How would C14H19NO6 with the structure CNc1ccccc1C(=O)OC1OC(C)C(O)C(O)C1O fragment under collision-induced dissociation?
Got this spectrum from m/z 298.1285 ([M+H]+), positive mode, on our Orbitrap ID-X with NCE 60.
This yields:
peak_list <- data.frame(mass_to_charge = c(77.0383, 79.0539, 91.0539, 95.0488, 106.0648, 116.0492, 134.0598),
  relInt = c(3, 10, 16, 9, 23, 15, 100),
  annotation = c("C6H5+", "C6H7+", "C7H7+", "C6H7O+", "C7H8N+", "C8H6N+", "C8H8NO+"))
